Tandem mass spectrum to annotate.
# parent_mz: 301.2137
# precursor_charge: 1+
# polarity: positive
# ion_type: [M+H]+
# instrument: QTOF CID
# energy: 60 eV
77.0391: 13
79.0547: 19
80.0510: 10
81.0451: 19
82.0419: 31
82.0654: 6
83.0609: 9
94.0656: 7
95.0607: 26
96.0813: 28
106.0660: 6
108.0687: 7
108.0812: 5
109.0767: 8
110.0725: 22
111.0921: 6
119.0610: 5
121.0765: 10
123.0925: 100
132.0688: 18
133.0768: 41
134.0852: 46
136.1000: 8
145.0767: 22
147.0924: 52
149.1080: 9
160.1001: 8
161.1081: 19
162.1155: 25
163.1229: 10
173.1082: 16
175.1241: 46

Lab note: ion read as [M+H]+, so M = 301.2137 - 1.0073 = 300.2064 Da.
Considering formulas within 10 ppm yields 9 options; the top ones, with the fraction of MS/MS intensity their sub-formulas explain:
C16H24N6 +0.6 ppm, 90%
C13H25FN6O -3.2 ppm, 69%
C15H28N2O4 +5.1 ppm, 46%
C16H29FN2S +9.6 ppm, 56%
Selected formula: C16H24N6 (error +0.6 ppm, RDBE 8).
Fragment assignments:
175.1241 C11H15N2+, loss of C5H10N4
147.0924 C9H11N2+, loss of C7H14N4
134.0852 C8H10N2+, loss of C8H15N4
133.0768 C8H9N2+, loss of C8H16N4
123.0925 C7H11N2+, loss of C9H14N4
95.0607 C5H7N2+, loss of C11H18N4
82.0419 C3H4N3+, loss of C13H21N3
Proposed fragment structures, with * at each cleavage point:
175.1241 *CCCC(*)c1nc2c([nH]1)CCCC2
147.0924 *CC(*)c1nc2c([nH]1)CCCC2
134.0852 *C(*)c1nc2c([nH]1)CCCC2
133.0768 *C(*)c1nc2c([nH]1)CCCC2
The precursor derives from 2-{1-[(1-ethyl-1H-1,2,3-triazol-5-yl)methyl]pyrrolidin-2-yl}-4,5,6,7-tetrahydro-1H-1,3-benzodiazole (C16H24N6), SMILES CCn1nncc1CN1CCCC1c1nc2c([nH]1)CCCC2.
